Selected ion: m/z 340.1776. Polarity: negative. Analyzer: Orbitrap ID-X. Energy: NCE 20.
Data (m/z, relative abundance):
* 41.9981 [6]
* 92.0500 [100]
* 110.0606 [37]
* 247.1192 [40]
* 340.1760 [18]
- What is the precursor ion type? [M-H]-
- Uncharged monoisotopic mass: 341.1852
- Give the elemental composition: C18H23N5O2
- Label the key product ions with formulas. 247.1192 C12H15N4O2-; 110.0606 C6H8NO-; 92.0500 C6H6N-; 41.9981 CNO-
- Diagnostic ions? 41.9981 = cyanate
- Groups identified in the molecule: amide; urea; benzene ring; piperidine; pyrazole
- Canonical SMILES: CN(C(=O)C1CCCN(C(=O)Nc2ccccc2)C1)c1cnn(C)c1
